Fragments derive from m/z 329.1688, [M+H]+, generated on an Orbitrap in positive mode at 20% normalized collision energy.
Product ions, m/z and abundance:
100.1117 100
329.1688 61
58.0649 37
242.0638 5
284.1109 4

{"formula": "C19H24N2OS", "class": "Organoheterocyclic compounds > Benzothiazines > Phenothiazines", "smiles": "COc1ccc2c(c1)N(CC(C)CN(C)C)c1ccccc1S2", "name": "Levomepromazine"}
